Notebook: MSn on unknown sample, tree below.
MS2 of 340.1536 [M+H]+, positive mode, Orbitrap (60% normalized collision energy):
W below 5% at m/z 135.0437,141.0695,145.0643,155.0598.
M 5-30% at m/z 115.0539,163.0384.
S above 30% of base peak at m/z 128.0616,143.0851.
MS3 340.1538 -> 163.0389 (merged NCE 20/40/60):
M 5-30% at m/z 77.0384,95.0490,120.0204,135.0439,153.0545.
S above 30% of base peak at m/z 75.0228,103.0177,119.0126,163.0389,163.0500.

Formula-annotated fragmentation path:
C20H22NO4+ -(C11H15NO)-> C9H7O3+
FORMULA	C20H21NO4
SMILES	COC(=O)c1ccc(C(=O)NCC2(O)CCc3ccccc3C2)cc1
